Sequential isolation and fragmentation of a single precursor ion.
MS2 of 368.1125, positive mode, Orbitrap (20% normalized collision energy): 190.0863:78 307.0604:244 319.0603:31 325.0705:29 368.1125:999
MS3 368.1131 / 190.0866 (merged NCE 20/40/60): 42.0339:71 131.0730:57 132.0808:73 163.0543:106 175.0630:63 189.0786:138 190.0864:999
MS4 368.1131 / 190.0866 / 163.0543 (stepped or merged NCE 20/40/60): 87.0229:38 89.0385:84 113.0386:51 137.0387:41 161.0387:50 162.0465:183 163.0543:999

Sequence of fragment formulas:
C20H18NO6+, minus C9H6O4 gives C11H12NO2+
Q: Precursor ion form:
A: [M+H]+
Q: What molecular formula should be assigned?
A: C20H17NO6
Q: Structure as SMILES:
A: CN1CCc2cc3c(cc2C1C1OC(=O)c2c1ccc1c2OCO1)OCO3
Q: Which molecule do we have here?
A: bicuculline
